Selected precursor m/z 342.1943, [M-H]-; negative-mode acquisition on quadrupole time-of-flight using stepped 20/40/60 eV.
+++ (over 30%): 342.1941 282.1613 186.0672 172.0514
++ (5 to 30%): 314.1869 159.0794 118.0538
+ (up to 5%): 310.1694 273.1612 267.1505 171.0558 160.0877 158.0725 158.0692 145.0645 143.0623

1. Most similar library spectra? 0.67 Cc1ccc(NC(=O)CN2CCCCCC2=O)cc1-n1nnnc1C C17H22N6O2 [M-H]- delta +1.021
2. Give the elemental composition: C18H25N5O2
3. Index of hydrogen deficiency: 9
4. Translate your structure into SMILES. COCCC1(C(=O)Nc2ccc(C)c(-n3nnnc3C)c2)CCCC1
